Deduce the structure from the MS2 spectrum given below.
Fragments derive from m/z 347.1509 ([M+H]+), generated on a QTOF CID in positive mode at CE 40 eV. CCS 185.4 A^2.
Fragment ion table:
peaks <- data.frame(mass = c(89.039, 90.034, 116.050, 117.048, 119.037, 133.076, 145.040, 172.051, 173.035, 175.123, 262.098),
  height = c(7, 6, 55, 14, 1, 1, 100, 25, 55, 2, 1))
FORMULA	C20H18N4O2
SMILES	CC(C)N(Cc1ccc(C#N)cc1)C(=O)c1n[nH]c2ccccc2c1=O
